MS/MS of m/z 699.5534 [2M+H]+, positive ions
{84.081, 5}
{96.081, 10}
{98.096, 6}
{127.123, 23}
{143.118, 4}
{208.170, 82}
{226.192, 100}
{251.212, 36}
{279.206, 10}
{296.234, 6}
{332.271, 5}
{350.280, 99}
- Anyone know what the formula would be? C20H35N3O2
- Ion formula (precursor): C40H71N6O4+
- Which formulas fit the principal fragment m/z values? 350.280 C20H36N3O2+, 251.212 C15H27N2O+, 226.192 C12H24N3O+, 208.170 C13H22NO+, 127.123 C7H15N2+
- Annotated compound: rac-2-({[(3R,4S)-1-(2-cyclohexylacetyl)-4-methylpyrrolidin-3-yl]methyl}amino)-N-(cyclopropylmethyl)acetamide
- Proposed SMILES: O=C(CNCC1CN(C(=O)CC2CCCCC2)CC1C)NCC1CC1
- Which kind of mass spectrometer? Bruker timsTOF Pro 2
- Collision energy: 60 eV
- Collision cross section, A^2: 278.7
